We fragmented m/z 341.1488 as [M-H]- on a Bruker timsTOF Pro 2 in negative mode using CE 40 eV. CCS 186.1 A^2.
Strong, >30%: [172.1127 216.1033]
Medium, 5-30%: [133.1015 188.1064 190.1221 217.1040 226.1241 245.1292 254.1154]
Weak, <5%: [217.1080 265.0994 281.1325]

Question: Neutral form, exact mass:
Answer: 342.1555
Question: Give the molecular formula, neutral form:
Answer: C17H21F3N2O2
Question: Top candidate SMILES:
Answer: N1(C(=O)CNC(=O)c2ccc(C(C)(C)C)cc2)CC(C(F)(F)F)C1
